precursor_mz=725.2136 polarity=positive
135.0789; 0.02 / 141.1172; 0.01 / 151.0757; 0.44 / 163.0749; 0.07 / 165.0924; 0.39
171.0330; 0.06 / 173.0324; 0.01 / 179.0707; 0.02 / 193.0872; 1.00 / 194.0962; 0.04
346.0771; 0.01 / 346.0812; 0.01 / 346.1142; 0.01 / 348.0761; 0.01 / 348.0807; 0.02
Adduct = [2M+H]+
Formula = C18H19ClN2O4
Smiles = c1(C(N)=O)cc(NC(=O)CCc2cc(OC)cc(OC)c2)ccc1Cl
Instrument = Bruker timsTOF Pro 2
Collision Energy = 60 eV
Ccs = 245.5
